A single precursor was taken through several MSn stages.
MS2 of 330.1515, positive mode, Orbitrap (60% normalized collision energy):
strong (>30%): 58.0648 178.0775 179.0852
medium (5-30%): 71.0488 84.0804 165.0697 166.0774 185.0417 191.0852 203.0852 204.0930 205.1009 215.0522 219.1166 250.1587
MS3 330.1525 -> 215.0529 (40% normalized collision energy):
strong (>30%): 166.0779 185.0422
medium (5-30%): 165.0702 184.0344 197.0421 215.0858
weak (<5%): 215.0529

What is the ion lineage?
C19H24NO2S+ -(C6H13NO)-> C13H11OS+
{"adduct": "[M+H]+", "formula": "C19H23NO2S", "smiles": "CN(C)CCCC1c2ccccc2-c2ccccc2CS1(=O)=O", "name": "3-(6,6-dioxido-5,7-dihydrodibenzo[c,e]thiepin-5-yl)-N,N-dimethyl-1-propanamine"}
